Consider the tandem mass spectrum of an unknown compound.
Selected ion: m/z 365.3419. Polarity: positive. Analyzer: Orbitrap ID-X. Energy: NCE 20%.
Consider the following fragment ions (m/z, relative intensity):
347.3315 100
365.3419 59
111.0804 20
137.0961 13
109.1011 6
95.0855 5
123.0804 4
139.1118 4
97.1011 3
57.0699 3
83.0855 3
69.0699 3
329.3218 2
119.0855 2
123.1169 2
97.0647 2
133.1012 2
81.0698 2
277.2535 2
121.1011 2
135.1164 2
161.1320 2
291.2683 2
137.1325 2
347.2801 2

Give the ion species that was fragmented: [M+H]+. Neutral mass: 364.3341. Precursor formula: C24H45O2+. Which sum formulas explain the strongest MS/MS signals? 347.3315 C24H43O+; 137.0961 C9H13O+; 111.0804 C7H11O+. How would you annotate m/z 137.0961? C9H13O+. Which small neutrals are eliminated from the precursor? H2O (water) to 347.3315. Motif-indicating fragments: 69.0699 = prenyl cation, 57.0699 = butyl cation. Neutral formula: C24H44O2. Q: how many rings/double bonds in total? 3. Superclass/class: Fatty Acyls / Fatty alcohols. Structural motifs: ketone, alcohol, long alkyl chain. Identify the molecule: tCFA15. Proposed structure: CC1=C(CCCCCCCCCCCCCCCO)C(C)(C)CCC1=O.
